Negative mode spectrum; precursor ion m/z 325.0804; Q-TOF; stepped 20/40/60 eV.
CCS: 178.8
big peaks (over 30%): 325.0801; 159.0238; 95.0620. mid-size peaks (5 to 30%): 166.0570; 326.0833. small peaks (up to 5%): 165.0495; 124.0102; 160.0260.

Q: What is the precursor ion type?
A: [M-H]-
Q: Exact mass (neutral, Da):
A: 326.0871
Q: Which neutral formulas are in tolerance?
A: C11H12F2N8S (+0.9 ppm), C13H18N4O2S2 (+1.7 ppm), C17H14N2O5 (-8.0 ppm); 80 CHNOPSFCl formulas within 10 ppm
Q: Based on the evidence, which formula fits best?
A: C13H18N4O2S2
Q: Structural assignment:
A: CCn1cc(S(=O)(=O)Nc2nc3c(s2)CC(C)CC3)cn1
